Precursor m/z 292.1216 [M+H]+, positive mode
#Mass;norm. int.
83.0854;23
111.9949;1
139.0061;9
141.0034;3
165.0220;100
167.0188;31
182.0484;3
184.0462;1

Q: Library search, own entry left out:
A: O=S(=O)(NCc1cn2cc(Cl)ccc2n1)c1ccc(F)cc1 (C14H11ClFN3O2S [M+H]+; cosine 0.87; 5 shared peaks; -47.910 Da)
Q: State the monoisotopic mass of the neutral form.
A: 291.1138
Q: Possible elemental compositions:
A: C11H19FN3O3P (-1.7 ppm), C15H18ClN3O (+1.7 ppm), C10H18ClF4N3 (+6.1 ppm), C8H15ClFN9 (+7.0 ppm), C10H15F6N3 (-9.3 ppm); 30 CHNOPSFCl formulas within 10 ppm
Q: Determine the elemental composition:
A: C15H18ClN3O
Q: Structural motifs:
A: amide, pyridine, imidazole, aryl chloride
Q: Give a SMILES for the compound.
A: O=C(NCc1cn2cc(Cl)ccc2n1)C1CCCCC1
Q: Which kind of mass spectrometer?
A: Bruker timsTOF Pro 2
Q: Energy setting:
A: 40 eV
Q: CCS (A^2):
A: 171.6
